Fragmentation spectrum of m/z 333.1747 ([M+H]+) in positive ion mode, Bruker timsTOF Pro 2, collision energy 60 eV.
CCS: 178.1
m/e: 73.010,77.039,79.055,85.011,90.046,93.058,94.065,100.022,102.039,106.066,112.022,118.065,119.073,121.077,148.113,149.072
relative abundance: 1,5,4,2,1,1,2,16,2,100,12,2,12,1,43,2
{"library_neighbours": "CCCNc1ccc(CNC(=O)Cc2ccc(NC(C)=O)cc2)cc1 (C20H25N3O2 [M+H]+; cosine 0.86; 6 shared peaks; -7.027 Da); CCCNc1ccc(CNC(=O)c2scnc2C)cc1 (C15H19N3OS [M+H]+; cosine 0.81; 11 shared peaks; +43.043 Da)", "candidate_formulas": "C17H24N4OS (+1.0 ppm), C19H25ClN2O (+5.7 ppm), C11H24ClF3N6 (-8.7 ppm), C9H25FN6O4S (+9.7 ppm); 37 CHNOPSFCl formulas within 10 ppm", "formula": "C17H24N4OS", "smiles": "CCCNc1ccc(CNC(=O)N(C)Cc2scnc2C)cc1"}
